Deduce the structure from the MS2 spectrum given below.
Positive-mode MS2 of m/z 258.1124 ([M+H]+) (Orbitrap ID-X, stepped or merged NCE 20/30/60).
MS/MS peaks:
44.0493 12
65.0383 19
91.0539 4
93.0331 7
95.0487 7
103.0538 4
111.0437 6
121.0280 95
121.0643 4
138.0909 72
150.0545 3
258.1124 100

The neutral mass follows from [M+H]+ as 258.1124 - 1.0073 = 257.1051 Da.
Considering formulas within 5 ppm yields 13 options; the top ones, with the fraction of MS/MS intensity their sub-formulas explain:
C15H15NO3 -0.3 ppm, 100%
C6H17FN5O3P -0.7 ppm, 83%
C9H16N5O2P +3.7 ppm, 100%
C12H16FNO4 -4.7 ppm, 100%
Candidate C15H15NO3 preferred (-0.3 ppm, RDBE 9); candidates such as C9H16N5O2P achieve the same coverage only with more heteroatom kinds.
How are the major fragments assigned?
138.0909 C8H12NO+, loss of C7H4O2
121.0280 C7H5O2+, loss of C8H11NO
93.0331 C6H5O+, loss of C9H11NO2
65.0383 C5H5+, loss of C10H11NO3
44.0493 C2H6N+, loss of C13H10O3
Which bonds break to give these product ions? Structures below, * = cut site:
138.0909 *N1CCC(c2ccco2)C1
121.0280 *C(=O)c1ccccc1O
93.0331 *c1ccccc1O
The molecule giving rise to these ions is O=C(c1ccccc1O)N1CCC(c2ccco2)C1 (C15H15NO3).
